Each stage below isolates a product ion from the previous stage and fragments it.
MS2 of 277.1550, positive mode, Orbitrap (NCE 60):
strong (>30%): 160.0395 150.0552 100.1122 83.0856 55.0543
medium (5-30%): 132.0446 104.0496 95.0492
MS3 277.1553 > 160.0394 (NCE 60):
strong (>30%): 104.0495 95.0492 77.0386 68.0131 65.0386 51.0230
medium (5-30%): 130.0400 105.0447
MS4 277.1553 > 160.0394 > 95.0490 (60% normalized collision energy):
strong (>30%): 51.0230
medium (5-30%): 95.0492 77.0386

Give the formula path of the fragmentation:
C15H21N2O3+ -(C6H15NO)-> C9H6NO2+
Question: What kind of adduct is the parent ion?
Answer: [M+H]+
Question: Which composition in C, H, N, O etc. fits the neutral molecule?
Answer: C15H20N2O3
Question: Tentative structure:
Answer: CC(C)(O)C(C)(C)NC(=O)Cc1noc2ccccc12
